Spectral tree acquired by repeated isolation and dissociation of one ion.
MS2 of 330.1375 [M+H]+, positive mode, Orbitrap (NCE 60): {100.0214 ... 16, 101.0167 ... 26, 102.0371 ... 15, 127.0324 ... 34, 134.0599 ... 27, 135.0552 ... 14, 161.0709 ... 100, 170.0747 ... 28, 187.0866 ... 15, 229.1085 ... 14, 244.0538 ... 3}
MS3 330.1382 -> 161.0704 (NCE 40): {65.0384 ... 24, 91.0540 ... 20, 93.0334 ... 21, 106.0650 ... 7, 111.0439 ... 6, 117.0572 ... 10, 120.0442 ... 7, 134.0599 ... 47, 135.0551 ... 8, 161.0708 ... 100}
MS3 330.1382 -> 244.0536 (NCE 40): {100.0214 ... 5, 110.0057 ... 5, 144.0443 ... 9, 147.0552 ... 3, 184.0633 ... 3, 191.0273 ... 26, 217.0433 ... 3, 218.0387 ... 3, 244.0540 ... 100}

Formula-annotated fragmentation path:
C16H20N5OS+ -(C7H11N3S)-> C9H9N2O+
- State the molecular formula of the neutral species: C16H19N5OS
- SMILES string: CC(C)c1nsc(N2CCN(c3nc4ccccc4o3)CC2)n1
